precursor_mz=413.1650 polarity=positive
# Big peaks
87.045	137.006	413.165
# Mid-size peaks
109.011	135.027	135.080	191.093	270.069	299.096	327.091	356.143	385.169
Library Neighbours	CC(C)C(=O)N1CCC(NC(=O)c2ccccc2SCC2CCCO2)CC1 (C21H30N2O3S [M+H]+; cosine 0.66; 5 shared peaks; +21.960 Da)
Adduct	[M+H]+
Neutral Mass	412.1569
Formula	C21H24N4O3S
Precursor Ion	C21H25N4O3S+
Fragments	385.169 C20H25N4O2S+, 356.143 C19H22N3O2S+, 270.069 C14H12N3OS+, 137.006 C7H5OS+, 109.011 C6H5S+
Smiles	O=C1CN(c2ccc(NC(=O)c3ccccc3SCC3CCCO3)cn2)CCN1
Instrument	Bruker timsTOF Pro 2
Collision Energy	20/40/60 eV combined
Ccs	205.4
